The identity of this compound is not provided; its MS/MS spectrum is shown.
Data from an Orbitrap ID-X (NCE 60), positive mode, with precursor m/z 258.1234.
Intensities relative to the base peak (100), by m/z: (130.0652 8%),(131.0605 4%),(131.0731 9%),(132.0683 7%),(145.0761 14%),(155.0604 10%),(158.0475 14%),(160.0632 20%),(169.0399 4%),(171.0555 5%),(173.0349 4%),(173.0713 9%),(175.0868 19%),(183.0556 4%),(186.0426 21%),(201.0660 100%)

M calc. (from [M+H]+): 258.1234 - 1.0073 = 257.1161 Da
Formula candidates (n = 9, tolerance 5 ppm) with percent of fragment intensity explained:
C14H15N3O2 -1.2 ppm, 100%
C9H16ClN7 +2.1 ppm, 13%
C6H17ClFN7O -2.3 ppm, 58%
C7H12FN9O +4.8 ppm, 51%
Top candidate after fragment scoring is C14H15N3O2 at -1.2 ppm with RDBE 9.
Interpreting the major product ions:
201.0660 C11H9N2O2+, loss of C3H7N
186.0426 C10H6N2O2+, loss of C4H10N
175.0868 C10H11N2O+, loss of C4H5NO
160.0632 C9H8N2O+, loss of C5H8NO
158.0475 C9H6N2O+, loss of C5H10NO
Cleavage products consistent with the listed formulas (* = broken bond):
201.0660 *C(=O)Nc1ccc2ccc(=O)n(C)c2c1
186.0426 *C(=O)Nc1ccc2ccc(=O)n(*)c2c1
175.0868 *Nc1ccc2ccc(=O)n(C)c2c1
160.0632 *Nc1ccc2ccc(=O)n(*)c2c1
Compound: Cn1c(=O)ccc2ccc(NC(=O)NC3CC3)cc21; Formula: C14H15N3O2
